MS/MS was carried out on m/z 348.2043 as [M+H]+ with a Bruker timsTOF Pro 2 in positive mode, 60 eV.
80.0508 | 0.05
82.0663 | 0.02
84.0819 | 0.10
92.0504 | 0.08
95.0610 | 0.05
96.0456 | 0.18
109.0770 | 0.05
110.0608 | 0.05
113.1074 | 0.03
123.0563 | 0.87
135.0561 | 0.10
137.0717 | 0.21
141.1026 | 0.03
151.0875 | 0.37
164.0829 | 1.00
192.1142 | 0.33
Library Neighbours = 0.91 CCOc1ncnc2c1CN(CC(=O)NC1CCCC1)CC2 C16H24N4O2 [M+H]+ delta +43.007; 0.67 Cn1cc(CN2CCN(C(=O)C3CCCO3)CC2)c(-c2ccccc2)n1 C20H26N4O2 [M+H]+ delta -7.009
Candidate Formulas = C16H30ClN3O3 (-1.6 ppm), C17H25N5O3 (+3.7 ppm), C14H27ClFN7 (-8.7 ppm); 24 CHNOPSFCl formulas within 10 ppm
Formula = C17H25N5O3
Fragments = 164.0829 C8H10N3O+, 151.0875 C8H11N2O+, 123.0563 C6H7N2O+
Groups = amide, lactam, tertiary amine, pyrimidine
Smiles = CCOc1ncnc2c1CN(CC(=O)NC1CCCCNC1=O)CC2
